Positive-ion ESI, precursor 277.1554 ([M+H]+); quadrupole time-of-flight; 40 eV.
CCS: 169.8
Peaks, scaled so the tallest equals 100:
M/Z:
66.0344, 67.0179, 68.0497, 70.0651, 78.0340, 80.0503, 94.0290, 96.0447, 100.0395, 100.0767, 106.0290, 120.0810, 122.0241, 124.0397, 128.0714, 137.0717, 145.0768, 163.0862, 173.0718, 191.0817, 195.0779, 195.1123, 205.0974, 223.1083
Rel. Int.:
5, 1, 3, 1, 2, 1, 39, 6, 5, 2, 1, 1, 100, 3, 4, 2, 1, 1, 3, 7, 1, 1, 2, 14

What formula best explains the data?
C15H20N2O3
Predicted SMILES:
COC1CCN(C(=O)c2ccnc(OC3CCC3)c2)C1
